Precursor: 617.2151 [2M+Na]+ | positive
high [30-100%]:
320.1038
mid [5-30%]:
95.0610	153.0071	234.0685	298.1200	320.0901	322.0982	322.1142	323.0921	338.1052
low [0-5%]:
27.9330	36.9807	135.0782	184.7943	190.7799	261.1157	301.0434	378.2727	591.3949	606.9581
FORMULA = C15H20ClNO3
FRAGMENTS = 234.0685 C13H13ClNO+
SMILES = CCOC1CC(O)(CNC(=O)c2cccc(C)c2Cl)C1
INSTRUMENT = Bruker timsTOF Pro 2
COLLISION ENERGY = 40 eV
CCS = 237.0
